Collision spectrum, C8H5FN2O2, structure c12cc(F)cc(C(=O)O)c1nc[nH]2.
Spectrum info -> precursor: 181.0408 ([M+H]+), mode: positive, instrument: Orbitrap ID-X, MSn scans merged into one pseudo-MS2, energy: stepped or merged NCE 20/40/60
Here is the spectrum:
Peak m/z = 51.0229; 57.0134; 81.0134; 82.0086; 98.0399; 108.0242; 125.0508; 126.0348; 135.0351; 153.0457; 181.0407
norm. int. = 3; 14; 14; 6; 3; 28; 2; 5; 21; 13; 100
ion = -; -; -; -; -; -; -; -; C7H4FN2+; C7H6FN2O+; C8H6FN2O2+
